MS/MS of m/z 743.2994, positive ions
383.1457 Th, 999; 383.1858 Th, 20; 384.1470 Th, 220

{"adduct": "[2M+Na]+", "formula": "C16H20N6O4", "instrument": "Bruker timsTOF Pro 2", "collision_energy": "60 eV", "ccs": "253.2"}
